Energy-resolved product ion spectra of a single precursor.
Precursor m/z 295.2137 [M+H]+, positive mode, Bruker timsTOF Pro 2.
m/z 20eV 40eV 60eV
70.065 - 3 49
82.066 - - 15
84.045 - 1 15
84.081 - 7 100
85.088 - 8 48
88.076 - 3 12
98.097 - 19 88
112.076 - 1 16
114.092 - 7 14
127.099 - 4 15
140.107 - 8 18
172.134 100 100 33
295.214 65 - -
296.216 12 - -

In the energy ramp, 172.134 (C9H18NO2+) starts as the base peak and 84.081 (C5H10N+) ends as it.
Question: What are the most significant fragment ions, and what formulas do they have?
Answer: 172.134 C9H18NO2+; 140.107 C8H14NO+; 114.092 C6H12NO+; 112.076 C6H10NO+; 98.097 C6H12N+; 88.076 C4H10NO+; 85.088 C5H11N+; 84.081 C5H10N+
Question: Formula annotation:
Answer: C15H26N4O2
Question: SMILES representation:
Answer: COCC1CN(Cc2nnc3n2CCCC3)CC(C)(C)O1
